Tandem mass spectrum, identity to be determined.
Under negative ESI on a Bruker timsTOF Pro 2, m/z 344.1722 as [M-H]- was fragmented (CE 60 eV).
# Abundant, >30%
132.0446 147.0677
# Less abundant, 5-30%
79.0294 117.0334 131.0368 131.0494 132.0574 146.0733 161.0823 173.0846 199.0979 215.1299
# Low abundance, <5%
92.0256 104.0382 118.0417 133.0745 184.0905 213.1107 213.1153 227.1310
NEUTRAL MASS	345.1801
FORMULA	C17H23N5O3
SMILES	n1(C)ncc2c(N3CCC(C(=O)NCC(=O)OCC)CC3)ccnc21
NAME	ethyl 2-[(1-{1-methyl-1H-pyrazolo[3,4-b]pyridin-4-yl}piperidin-4-yl)formamido]acetate
